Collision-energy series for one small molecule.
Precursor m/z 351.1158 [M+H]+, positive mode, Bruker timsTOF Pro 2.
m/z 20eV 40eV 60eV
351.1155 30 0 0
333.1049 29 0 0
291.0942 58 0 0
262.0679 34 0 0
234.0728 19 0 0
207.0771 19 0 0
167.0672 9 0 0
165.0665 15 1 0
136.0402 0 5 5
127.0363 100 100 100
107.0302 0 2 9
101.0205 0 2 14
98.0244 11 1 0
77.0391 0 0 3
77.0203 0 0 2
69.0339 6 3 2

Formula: C17H16F2N2O4
Smiles: c1(C2CC2)cc(C(=O)N(CCC(=O)O)Cc2cccc(F)c2F)no1
